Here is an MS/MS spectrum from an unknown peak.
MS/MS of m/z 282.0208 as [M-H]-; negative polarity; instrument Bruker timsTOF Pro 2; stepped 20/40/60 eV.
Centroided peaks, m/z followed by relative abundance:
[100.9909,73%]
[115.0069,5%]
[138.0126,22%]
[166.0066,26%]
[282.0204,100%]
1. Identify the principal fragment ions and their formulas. 166.0066 C8H5ClNO-; 138.0126 C7H5ClN-; 115.0069 C4H4ClN2-; 100.9909 C3H2ClN2-
2. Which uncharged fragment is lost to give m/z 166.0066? C4H5ClN2
3. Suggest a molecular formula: C12H11Cl2N3O
4. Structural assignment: O=C(Cn1cc(Cl)cn1)NCc1ccc(Cl)cc1
